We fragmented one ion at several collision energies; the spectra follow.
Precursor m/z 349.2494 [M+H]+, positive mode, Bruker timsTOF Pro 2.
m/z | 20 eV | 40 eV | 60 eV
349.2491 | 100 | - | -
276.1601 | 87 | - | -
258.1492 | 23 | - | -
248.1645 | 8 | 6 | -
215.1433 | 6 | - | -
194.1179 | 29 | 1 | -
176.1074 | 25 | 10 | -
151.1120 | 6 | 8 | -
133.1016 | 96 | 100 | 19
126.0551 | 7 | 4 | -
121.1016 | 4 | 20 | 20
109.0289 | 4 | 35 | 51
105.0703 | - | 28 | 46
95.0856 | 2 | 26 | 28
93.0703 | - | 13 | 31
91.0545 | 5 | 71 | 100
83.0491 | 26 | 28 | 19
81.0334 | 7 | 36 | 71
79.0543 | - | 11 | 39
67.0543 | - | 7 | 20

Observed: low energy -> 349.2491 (C20H33N2O3+) base peak; high energy -> 91.0545 (C7H7+) base peak.
What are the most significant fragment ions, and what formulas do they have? 276.1601 C16H22NO3+, 258.1492 C16H20NO2+, 194.1179 C11H16NO2+, 176.1074 C11H14NO+, 133.1016 C10H13+, 121.1016 C9H13+, 109.0289 C6H5O2+, 105.0703 C8H9+. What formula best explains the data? C20H32N2O3. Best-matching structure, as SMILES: CCN(CC)Cc1ccc(C(=O)NCC2CCC3(CCCCC3)O2)o1. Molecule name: 5-[(diethylamino)methyl]-N-({1-oxaspiro[4.5]decan-2-yl}methyl)furan-2-carboxamide.
